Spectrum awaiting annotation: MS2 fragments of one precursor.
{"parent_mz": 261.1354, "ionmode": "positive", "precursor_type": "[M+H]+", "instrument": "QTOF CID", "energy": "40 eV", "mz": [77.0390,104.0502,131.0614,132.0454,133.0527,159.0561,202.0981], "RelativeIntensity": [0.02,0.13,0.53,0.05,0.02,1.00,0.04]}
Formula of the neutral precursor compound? C13H16N4O2. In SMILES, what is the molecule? n1cc2ccc(C(=O)NC(C)C(=O)NC)c(C)n2c1.
